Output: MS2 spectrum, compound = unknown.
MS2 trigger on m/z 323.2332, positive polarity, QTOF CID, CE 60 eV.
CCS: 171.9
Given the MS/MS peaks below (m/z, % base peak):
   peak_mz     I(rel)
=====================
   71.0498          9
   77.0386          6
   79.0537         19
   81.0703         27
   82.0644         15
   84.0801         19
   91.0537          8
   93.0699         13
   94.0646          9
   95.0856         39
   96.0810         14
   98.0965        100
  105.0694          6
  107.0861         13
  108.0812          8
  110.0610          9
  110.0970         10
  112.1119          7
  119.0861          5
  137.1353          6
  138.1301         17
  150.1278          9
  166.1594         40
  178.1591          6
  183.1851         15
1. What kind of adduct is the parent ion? [M+H]+
2. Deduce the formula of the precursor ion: C18H31N2O3+
3. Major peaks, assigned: 183.1851 C11H23N2+, 166.1594 C11H20N+, 98.0965 C6H12N+, 95.0856 C7H11+, 84.0801 C5H10N+, 82.0644 C5H8N+, 81.0703 C6H9+, 79.0537 C6H7+
4. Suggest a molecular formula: C18H30N2O3
5. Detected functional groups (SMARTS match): amide; alcohol; piperidine
6. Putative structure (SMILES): CC(=O)N1CCCCCC1C1CCN(C(=O)C2(O)CCC2)CC1
